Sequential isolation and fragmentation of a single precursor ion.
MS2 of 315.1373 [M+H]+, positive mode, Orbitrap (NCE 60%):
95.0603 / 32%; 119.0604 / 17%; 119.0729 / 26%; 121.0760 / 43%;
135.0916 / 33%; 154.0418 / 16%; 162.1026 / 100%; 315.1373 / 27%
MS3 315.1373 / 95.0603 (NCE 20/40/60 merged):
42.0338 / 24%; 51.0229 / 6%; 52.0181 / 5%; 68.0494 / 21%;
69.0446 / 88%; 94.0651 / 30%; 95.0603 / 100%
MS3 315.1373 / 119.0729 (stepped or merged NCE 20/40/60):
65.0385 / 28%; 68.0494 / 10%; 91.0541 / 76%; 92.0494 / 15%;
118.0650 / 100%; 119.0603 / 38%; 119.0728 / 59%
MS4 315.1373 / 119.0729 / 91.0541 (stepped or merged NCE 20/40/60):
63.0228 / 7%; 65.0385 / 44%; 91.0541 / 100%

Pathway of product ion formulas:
C17H20ClN4+, minus C9H11ClN3 gives C8H9N+, minus CH2N gives C7H7+
{"formula": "C17H19ClN4", "smiles": "Clc1ccc(N2CCN(c3ccnc(C4CC4)n3)CC2)cc1"}
